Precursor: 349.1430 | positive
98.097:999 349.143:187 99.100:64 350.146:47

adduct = [M+H]+
neutral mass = 348.1353
formula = C17H21ClN4O2
precursor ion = C17H22ClN4O2+
groups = amide, secondary amine, benzene ring, piperidine, aryl chloride
smiles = CC1CCNC(C(=O)NC(C)c2noc(-c3ccc(Cl)cc3)n2)C1
instrument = Bruker timsTOF Pro 2
collision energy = 20 eV
ccs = 193.7
